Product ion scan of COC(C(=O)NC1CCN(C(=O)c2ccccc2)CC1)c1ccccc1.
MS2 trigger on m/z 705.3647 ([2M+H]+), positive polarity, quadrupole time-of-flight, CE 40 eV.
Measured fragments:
  105.0331 <241> "C7H5O+"
  186.0913 <428> "C12H12NO+"
  188.1071 <399> "C12H14NO+"
  188.1124 <79>
  293.1656 <77> "C19H21N2O+"
  353.1875 <1000> "C21H25N2O3+"
Collision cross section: 271.1
